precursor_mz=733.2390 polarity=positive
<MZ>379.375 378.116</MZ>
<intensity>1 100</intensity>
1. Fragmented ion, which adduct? [2M+Na]+
2. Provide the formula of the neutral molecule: C15H16F3N5O2
3. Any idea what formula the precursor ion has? C30H32F6N10NaO4+
4. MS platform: Bruker timsTOF Pro 2
5. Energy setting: 20 eV
6. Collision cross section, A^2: 239.2
